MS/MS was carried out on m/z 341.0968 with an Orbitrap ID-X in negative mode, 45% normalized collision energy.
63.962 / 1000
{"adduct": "[M-H]-", "candidate_formulas": "C10H20ClFN6O2S (-0.1 ppm), C18H18N2O3S (+0.8 ppm), C12H24Cl2N4OS (-2.1 ppm), C15H16F6O2 (-4.0 ppm); 45 CHNOPSFCl formulas within 5 ppm", "formula": "C18H18N2O3S", "fragments": "63.962 O2S-", "smiles": "Cc1cccc(CS(=O)(=O)NCc2ccc(-c3ccco3)nc2)c1"}
